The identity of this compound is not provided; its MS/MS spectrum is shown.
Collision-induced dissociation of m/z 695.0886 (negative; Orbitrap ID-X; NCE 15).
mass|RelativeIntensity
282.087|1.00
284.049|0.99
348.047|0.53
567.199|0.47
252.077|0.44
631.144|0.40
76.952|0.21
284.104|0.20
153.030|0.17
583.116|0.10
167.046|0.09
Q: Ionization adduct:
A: [M-H]-
Q: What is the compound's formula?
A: C30H28N6O6S4
Q: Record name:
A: Chaetocin
Q: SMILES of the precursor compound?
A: CN1C(=O)C23CC4(C56CC78SSC(CO)(C(=O)N7C5Nc5ccccc56)N(C)C8=O)c5ccccc5NC4N2C(=O)C1(CO)SS3
